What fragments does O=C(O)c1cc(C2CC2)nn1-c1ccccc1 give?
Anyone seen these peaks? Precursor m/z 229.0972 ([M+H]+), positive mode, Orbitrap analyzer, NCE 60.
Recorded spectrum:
S, >30%:
53.0385, 77.0385, 89.0385, 95.0491, 116.0494, 117.0572, 128.0619, 129.0698, 155.0603, 168.0682, 181.0761, 229.0970
